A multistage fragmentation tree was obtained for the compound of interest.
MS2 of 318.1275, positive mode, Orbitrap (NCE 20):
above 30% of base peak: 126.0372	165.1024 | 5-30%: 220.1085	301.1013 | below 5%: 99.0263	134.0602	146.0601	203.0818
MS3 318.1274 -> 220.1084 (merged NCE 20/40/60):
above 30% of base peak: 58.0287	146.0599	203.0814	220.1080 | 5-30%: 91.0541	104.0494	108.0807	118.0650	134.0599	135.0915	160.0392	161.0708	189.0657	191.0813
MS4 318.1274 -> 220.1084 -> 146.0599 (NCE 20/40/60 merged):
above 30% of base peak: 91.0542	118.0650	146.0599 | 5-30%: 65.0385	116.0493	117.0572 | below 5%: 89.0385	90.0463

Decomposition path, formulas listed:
C16H20N3O2S+ -(C5H6S)-> C11H14N3O2+ -(C2H6N2O)-> C9H8NO+
ADDUCT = [M+H]+
FORMULA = C16H19N3O2S
SMILES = CNC(=O)c1ccc(NC(=O)C(N)Cc2cccs2)c(C)c1
